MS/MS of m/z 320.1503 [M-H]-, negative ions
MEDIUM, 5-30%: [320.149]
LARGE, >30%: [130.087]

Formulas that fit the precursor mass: C17H23NO5 (-0.1 ppm), C10H23N7O3S (-2.3 ppm), C18H24FNOS (+4.1 ppm); 13 CHNOPSFCl formulas within 5 ppm
Anyone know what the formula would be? C17H23NO5
Compound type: Organic acids and derivatives / Carboxylic acids and derivatives
Give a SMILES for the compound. CCC(C)C(NC(=O)Cc1ccc2c(c1)OCCCO2)C(=O)O
Which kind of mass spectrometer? Orbitrap ID-X, MSn scans merged into one pseudo-MS2
Energy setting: stepped or merged NCE 20/30/40/60
